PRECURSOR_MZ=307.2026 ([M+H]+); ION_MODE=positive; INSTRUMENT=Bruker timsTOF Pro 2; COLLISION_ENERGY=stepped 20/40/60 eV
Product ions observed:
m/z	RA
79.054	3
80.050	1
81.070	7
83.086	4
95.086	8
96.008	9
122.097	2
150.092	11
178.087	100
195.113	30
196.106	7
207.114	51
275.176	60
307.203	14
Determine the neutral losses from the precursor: CH4O (methanol) to 275.176. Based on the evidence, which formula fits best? C17H26N2O3. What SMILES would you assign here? c1(C2CCCCC2)nc(C(=O)N2CCC(C)(OC)CC2)co1.
